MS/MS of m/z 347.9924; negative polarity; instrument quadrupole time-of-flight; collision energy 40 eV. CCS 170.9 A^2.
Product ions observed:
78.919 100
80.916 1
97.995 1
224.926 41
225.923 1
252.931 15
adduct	[M-H]-
formula	C13H12BrN5S
smiles	Cn1ccnc1CSc1nnc(-c2ccccc2Br)[nH]1
